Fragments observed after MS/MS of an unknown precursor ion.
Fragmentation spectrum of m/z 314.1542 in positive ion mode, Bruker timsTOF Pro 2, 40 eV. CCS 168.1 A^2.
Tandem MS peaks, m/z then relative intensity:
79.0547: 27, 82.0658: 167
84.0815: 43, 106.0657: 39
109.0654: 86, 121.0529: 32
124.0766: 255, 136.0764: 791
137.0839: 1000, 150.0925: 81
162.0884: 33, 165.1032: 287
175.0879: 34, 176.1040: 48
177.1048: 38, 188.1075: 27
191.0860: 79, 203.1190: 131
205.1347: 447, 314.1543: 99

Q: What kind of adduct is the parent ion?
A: [M+H]+
Q: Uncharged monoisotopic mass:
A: 313.1460
Q: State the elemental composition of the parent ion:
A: C14H24N3O3S+
Q: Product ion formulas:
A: 205.1347 C12H17N2O+, 165.1032 C9H13N2O+, 137.0839 C8H11NO+, 136.0764 C8H10NO+, 124.0766 C7H10NO+
Q: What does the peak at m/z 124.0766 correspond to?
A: C7H10NO+
Q: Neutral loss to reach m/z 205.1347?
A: C2H7NO2S
Q: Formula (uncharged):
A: C14H23N3O3S
Q: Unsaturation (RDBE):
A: 5
Q: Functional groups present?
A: methoxy, tertiary amine, sulfonamide, pyridine, pyrrolidine
Q: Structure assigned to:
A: N-ethyl-1-[(4-methoxy-6-methylpyridin-2-yl)methyl]pyrrolidine-3-sulfonamide
Q: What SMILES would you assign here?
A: CCNS(=O)(=O)C1CCN(Cc2cc(OC)cc(C)n2)C1
